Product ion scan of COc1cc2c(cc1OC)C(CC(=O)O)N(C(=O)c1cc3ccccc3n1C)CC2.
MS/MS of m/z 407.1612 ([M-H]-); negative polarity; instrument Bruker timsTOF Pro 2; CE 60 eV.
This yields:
- Abundant [>30%]: 147.0449 [C9H7O2-]
- Less abundant [5-30%]: 130.0654 [C9H8N-], 146.0372 [C9H6O2-]
- Low abundance [<5%]: 128.0499 [C9H6N-], 163.0726
CCS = 206.5
